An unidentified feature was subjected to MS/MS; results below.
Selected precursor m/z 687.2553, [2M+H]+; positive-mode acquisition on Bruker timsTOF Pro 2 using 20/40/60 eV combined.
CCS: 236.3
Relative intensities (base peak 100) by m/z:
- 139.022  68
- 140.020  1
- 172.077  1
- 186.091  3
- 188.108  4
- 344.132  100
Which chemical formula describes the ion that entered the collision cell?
C38H43N2O6S2+
Write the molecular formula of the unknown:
C19H21NO3S
Top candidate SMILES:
Cc1cc(C(=O)N2CC(CCC(=O)O)Cc3ccccc32)c(C)s1
